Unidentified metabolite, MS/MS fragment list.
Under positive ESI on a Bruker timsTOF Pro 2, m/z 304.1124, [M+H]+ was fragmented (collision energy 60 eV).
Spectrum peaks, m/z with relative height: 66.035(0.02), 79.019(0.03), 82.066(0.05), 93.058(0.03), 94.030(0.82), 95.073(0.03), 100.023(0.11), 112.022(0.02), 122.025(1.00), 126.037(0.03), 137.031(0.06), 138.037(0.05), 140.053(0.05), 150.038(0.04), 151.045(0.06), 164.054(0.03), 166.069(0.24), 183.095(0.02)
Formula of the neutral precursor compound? C15H17N3O2S. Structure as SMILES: Cc1csc(C2CCN(C(=O)c3ccc(O)nc3)CC2)n1.
